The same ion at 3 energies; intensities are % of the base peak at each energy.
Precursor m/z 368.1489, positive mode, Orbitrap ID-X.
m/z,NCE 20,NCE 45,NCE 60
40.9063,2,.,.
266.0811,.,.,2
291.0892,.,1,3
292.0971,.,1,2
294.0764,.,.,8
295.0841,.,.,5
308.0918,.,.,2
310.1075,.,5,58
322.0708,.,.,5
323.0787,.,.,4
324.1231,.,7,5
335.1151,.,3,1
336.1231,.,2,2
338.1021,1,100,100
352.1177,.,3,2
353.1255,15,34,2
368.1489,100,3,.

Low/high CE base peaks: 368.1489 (C21H22NO5+) / 338.1021 (C19H16NO5+).
Question: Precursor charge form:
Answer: [M+H]+
Question: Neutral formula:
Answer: C21H21NO5
Question: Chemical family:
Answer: Isoquinolines and derivatives
Question: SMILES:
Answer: COc1cc2c(cc1OC)-c1cc3ccc(OC)c(OC)c3c(=O)n1CC2
Question: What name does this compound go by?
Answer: Oxypalmatine
